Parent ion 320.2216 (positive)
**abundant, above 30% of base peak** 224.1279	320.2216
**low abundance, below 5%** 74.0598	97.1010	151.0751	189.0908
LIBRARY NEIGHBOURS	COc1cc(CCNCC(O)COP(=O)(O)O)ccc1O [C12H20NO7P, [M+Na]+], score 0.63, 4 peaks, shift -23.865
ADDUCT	[M+H]+
NEUTRAL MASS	319.2147
FORMULA	C19H29NO3
FRAGMENTS	224.1279 C12H18NO3+; 151.0751 C9H11O2+; 74.0598 C3H8NO+
RDBE	6
GROUPS	ketone; alcohol; secondary amine; benzene ring
SMILES	C1CCCCC(NCC(O)COc2ccc(C(=O)CC)cc2)C1
INSTRUMENT	Orbitrap ID-X
COLLISION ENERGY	NCE 20%
